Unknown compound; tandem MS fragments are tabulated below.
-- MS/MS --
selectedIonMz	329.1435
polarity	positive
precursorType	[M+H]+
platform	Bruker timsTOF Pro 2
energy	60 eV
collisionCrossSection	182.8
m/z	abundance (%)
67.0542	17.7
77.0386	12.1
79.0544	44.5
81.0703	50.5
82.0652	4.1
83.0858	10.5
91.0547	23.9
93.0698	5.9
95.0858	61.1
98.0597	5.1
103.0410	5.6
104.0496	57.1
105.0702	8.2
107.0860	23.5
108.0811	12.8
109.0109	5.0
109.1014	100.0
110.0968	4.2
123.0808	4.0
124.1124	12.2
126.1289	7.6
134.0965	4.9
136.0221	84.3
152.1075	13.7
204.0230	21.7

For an [M+H]+ ion, the uncharged species has mass 329.1435 - 1.0073 = 328.1362 Da.
49 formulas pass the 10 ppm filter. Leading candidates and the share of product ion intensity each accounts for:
C17H20N4OS +1.3 ppm, 98%
C14H21FN4O2S -2.1 ppm, 94%
C15H25N2O2PS -3.7 ppm, 94%
C16H25ClN2OS -4.2 ppm, 94%
C10H17FN10S +6.0 ppm, 90%
Consensus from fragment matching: C17H20N4OS (+1.3 ppm error, RDBE 10).
Here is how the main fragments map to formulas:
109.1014 C8H13+, loss of C9H8N4OS
107.0860 C8H11+, loss of C9H10N4OS
104.0496 C7H6N+, loss of C10H15N3OS
95.0858 C7H11+, loss of C10H10N4OS
91.0547 C7H7+, loss of C10H14N4OS
81.0703 C6H9+, loss of C11H12N4OS
79.0544 C6H7+, loss of C11H14N4OS
Explained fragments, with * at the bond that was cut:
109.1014 *CC1CCCCC1C*
107.0860 *CC1CCCCC1C*
81.0703 *C1CCCCC1*
79.0544 *c1ccccc1
Pretty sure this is O=C(Nc1nc(-c2ccccc2)ns1)N1CC2CCCCC2C1 - formula checks out as C17H20N4OS.
